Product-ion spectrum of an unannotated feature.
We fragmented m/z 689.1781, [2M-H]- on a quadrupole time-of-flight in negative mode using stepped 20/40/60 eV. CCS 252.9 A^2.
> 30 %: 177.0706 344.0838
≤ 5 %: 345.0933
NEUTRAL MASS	345.0914
FORMULA	C14H20ClN3O3S
RDBE	6
SMILES	NS(=O)(=O)CC1CCN(C(=O)NCc2cccc(Cl)c2)CC1
